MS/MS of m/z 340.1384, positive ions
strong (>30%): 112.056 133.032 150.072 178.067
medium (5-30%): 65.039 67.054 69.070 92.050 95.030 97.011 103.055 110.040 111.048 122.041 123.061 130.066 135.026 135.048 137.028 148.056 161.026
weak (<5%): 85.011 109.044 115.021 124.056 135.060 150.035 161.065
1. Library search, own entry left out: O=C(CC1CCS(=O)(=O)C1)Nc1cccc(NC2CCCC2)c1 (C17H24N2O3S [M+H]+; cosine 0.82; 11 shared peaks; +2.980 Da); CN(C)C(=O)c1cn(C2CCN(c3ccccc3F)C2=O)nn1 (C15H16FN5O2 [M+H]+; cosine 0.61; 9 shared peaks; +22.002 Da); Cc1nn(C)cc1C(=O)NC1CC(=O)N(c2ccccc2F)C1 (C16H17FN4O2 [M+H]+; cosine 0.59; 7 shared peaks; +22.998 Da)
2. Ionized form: [M+H]+
3. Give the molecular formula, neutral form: C17H22FNO3S
4. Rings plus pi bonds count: 7
5. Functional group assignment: amide; sulfone; benzene ring; aryl fluoride
6. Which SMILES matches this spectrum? O=C(CC1CCS(=O)(=O)C1)N(c1ccccc1F)C1CCCC1
7. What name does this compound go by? N-cyclopentyl-2-(1,1-dioxo-1lambda6-thiolan-3-yl)-N-(2-fluorophenyl)acetamide
8. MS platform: Bruker timsTOF Pro 2
9. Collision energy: 60 eV
10. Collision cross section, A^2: 174.8
